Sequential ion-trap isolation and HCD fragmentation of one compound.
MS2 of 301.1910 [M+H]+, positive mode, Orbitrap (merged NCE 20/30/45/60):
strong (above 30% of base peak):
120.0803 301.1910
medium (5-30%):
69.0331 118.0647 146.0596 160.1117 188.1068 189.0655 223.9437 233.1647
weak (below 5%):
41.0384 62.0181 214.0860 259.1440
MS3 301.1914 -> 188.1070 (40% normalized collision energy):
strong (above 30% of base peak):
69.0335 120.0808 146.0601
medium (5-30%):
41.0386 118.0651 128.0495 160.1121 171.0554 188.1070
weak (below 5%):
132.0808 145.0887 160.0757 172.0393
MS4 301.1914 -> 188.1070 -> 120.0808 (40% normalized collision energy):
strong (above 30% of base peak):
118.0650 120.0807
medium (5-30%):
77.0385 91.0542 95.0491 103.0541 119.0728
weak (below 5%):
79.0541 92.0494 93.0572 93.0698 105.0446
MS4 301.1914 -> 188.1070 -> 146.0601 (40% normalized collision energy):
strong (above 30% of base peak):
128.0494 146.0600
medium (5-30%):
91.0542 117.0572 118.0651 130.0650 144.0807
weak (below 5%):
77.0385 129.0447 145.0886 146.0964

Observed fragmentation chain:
C18H25N2O2+ -(C6H11NO)-> C12H14NO+ -(C4H4O)-> C8H10N+
C18H25N2O2+ -(C6H11NO)-> C12H14NO+ -(C3H6)-> C9H8NO+
1. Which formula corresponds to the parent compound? C18H24N2O2
2. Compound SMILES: C(C)(C)CCNC(=O)c1cccc2c1CCN2C(=O)C1CC1
3. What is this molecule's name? 1-CYCLOPROPANECARBONYL-N-(3-METHYLBUTYL)-2,3-DIHYDRO-1H-INDOLE-4-CARBOXAMIDE
